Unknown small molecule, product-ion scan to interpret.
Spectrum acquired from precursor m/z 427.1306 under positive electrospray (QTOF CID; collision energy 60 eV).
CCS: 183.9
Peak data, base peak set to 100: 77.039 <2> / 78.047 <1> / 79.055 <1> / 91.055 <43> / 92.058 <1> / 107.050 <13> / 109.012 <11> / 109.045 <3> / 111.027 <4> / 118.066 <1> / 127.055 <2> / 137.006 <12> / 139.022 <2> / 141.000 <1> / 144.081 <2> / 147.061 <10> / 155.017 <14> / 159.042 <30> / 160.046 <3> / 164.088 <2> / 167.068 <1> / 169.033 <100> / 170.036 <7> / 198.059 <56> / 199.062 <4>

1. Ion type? [M+H]+
2. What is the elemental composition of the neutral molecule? C20H21F3N2O3S
3. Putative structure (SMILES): CC(Cc1ccccc1C(F)(F)F)NC(=O)N1CCS(=O)(=O)c2ccccc2C1
